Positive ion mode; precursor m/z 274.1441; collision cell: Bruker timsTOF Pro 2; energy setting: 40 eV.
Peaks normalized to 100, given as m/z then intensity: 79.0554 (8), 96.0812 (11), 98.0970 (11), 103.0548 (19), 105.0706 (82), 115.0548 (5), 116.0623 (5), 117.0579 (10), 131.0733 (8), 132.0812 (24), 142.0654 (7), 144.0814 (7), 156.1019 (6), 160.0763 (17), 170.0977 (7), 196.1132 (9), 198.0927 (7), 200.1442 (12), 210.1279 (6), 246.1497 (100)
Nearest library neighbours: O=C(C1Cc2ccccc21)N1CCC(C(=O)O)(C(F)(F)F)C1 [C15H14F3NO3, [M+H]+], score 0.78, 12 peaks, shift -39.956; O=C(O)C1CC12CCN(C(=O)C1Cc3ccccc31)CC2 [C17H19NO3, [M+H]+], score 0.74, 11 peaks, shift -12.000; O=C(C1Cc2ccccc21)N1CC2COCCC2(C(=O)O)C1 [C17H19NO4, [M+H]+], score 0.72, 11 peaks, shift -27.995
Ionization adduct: [M+H]+
Enter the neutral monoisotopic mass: 273.1365
From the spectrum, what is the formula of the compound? C16H19NO3
What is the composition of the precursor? C16H20NO3+
Assigned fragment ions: 246.1497 C15H20NO2+; 160.0763 C10H10NO+; 132.0812 C9H10N+; 105.0706 C8H9+; 103.0548 C8H7+
Structure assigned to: rac-(3R,4R)-1-{bicyclo[4.2.0]octa-1,3,5-triene-7-carbonyl}-3,4-dimethylpyrrolidine-3-carboxylic acid
Candidate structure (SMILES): CC1CN(C(=O)C2Cc3ccccc32)CC1(C)C(=O)O
